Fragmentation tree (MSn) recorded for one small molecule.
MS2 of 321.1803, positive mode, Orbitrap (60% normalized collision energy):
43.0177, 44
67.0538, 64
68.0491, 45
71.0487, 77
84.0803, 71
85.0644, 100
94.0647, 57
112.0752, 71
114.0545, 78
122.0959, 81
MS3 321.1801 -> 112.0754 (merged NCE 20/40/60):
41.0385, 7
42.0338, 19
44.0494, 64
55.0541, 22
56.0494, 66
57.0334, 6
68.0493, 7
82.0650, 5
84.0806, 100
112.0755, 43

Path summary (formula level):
C17H25N2O4+ -(C11H15NO3)-> C6H10NO+
ADDUCT: [M+H]+
FORMULA: C17H24N2O4
SMILES: CCc1ccccc1NC(=O)CC(NCC1CCCO1)C(=O)O
